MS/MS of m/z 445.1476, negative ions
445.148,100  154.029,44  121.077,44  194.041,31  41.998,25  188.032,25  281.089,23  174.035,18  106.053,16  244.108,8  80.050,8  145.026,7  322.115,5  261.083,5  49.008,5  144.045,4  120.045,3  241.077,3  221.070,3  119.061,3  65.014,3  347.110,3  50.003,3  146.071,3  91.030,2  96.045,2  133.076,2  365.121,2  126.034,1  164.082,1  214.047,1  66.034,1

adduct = [M-H]-
candidate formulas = C18H20F2N10S (-2.8 ppm), C22H21F3N4O3 (-3.8 ppm), C24H28Cl2N2O2 (+4.7 ppm); 123 CHNOPSFCl formulas within 5 ppm
formula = C22H21F3N4O3
fragments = 145.026 C7H4F3-; 121.077 C7H9N2-; 106.053 C6H6N2-; 80.050 C5H6N-; 41.998 CNO-
smiles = O=C(NCc1ccco1)c1cc(C2CCN(C(=O)c3cccc(C(F)(F)F)c3)CC2)[nH]n1
instrument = Orbitrap ID-X, MSn scans merged into one pseudo-MS2
collision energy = stepped or merged NCE 20/40/45/60
